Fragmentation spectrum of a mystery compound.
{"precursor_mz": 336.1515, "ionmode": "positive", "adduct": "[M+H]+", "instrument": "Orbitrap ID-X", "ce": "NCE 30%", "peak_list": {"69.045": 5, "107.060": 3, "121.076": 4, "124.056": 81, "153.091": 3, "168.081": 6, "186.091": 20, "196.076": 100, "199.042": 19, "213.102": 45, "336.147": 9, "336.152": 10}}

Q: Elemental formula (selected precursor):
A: C20H19FN3O+
Q: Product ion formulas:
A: 213.102 C13H13N2O+, 196.076 C13H10NO+, 168.081 C12H10N+, 124.056 C7H7FN+, 121.076 C7H9N2+, 107.060 C6H7N2+
Q: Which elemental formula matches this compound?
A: C20H18FN3O
Q: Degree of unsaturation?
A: 13
Q: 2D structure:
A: Cc1cccc(-c2cncc(C(=O)NC(C)c3ncccc3F)c2)c1
